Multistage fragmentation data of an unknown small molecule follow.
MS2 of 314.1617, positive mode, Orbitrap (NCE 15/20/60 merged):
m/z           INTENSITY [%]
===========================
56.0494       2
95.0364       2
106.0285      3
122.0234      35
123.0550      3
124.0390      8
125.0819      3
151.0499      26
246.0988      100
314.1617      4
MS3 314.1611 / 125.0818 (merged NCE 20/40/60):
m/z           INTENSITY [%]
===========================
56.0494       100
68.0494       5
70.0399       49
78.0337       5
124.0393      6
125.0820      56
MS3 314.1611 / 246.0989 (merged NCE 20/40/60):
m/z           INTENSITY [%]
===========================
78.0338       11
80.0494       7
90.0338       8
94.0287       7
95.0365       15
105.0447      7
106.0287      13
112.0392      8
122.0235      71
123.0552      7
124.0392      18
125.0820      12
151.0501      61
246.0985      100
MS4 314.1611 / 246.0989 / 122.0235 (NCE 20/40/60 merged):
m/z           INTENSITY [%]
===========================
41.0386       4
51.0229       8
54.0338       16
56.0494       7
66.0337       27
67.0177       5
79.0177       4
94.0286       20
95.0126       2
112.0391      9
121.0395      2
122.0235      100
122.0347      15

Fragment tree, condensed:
C16H20N5O2+, minus C11H11NO2 gives C5H9N4+
C16H20N5O2+, minus C5H8 gives C11H12N5O2+, minus C5H8N4 gives C6H4NO2+
Determine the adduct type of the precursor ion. [M+H]+. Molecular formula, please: C16H19N5O2. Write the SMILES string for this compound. c1cnn(C2CN(C(=O)c3ccc(OC4CCCC4)nc3)C2)n1.
